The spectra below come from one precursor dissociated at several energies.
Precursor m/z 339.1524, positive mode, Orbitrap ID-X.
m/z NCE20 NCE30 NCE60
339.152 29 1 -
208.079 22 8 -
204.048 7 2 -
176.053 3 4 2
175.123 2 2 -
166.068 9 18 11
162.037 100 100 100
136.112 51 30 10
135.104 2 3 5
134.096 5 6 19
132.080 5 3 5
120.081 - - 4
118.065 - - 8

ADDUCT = [M+H]+
FORMULA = C20H22N2OS
SMILES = Cc1cc(C)c(NC(=O)CSc2cn(C)c3ccccc23)c(C)c1
